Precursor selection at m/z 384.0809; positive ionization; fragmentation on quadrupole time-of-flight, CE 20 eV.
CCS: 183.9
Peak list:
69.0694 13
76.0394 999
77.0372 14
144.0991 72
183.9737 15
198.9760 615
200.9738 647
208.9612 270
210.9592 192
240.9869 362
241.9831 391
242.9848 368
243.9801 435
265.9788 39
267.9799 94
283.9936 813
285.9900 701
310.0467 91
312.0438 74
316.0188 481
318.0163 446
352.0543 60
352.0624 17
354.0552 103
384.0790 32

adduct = [M+H]+
formula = C17H22BrNO4
smiles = COC(=O)CC(NC(=O)COC1CCCC1)c1cccc(Br)c1
